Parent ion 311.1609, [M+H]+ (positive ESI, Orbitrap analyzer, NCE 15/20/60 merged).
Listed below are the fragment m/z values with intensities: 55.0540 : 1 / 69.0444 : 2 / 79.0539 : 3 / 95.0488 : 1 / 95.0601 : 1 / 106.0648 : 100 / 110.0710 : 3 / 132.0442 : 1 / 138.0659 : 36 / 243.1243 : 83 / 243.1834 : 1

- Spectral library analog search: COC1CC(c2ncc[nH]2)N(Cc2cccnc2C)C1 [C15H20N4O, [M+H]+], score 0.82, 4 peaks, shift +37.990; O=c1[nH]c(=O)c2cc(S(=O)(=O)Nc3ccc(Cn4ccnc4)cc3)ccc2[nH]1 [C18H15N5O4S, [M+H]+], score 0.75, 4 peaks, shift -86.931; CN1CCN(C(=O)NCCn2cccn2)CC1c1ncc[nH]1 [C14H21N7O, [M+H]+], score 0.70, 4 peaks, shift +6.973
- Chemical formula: C16H18N6O
- Can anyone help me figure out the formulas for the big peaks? 243.1243 C13H15N4O+; 138.0659 C6H8N3O+; 106.0648 C7H8N+
- Which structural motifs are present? urea, benzene ring, imidazole, pyrazole
- Structure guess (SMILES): Cc1cc(NC(=O)Nc2ccc(Cn3ccnc3)cc2)nn1C
